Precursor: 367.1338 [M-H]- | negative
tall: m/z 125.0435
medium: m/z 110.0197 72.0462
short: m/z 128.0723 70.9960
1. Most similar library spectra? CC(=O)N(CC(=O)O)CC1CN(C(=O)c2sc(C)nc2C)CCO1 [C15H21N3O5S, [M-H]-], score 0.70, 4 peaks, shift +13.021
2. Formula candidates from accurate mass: C17H24N2O5S (+1.3 ppm), C18H17FN6O2 (+3.7 ppm), C11H25N6O4PS (+4.1 ppm), C15H21FN6O2S (-5.4 ppm), C17H25ClN4OS (-7.3 ppm); 99 CHNOPSFCl formulas within 10 ppm
3. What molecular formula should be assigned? C17H24N2O5S
4. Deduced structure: C1CN(C(=O)c2cc(C)c(CC)s2)CC(CN(CC(=O)O)C(C)=O)O1
5. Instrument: Bruker timsTOF Pro 2
6. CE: 60 eV
7. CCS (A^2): 186.0
